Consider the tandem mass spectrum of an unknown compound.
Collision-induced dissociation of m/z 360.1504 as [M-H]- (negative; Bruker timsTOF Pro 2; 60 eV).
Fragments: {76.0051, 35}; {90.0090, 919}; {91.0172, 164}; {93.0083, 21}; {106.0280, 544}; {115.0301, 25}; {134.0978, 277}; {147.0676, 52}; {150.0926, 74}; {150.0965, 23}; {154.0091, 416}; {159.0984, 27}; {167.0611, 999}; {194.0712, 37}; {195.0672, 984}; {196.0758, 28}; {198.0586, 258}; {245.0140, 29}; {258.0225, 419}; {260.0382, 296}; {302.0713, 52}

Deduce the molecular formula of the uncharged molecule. C17H23N5O2S
What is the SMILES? CN(C)Cc1ccc(S(=O)(=O)Nc2nn(C(C)(C)C)cc2C#N)cc1
